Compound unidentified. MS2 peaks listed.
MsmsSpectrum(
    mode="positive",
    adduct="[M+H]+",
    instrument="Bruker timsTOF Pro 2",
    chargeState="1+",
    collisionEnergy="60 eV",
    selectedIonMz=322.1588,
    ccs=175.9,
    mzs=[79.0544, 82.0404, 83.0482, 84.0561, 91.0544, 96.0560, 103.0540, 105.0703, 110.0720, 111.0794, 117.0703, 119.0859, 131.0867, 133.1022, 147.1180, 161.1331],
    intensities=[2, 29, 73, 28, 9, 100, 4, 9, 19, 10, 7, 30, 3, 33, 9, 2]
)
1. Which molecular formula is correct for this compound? C16H23N3O2S
2. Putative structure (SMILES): CCn1ncnc1CS(=O)(=O)c1c(C)c(C)c(C)c(C)c1C
3. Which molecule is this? 1-ethyl-5-[(2,3,4,5,6-pentamethylbenzenesulfonyl)methyl]-1H-1,2,4-triazole
